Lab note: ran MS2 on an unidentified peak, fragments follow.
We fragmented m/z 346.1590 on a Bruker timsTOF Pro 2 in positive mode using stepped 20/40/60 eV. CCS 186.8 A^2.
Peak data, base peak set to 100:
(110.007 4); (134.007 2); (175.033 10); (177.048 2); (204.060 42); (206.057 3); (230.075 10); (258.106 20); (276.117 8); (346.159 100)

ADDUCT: [M+H]+
FORMULA: C18H23N3O2S
SMILES: Cc1cc(N2CCC(OC3CCOC3)CC2)nc(-c2cccs2)n1
NAME: 4-methyl-6-[4-(oxolan-3-yloxy)piperidin-1-yl]-2-(thiophen-2-yl)pyrimidine
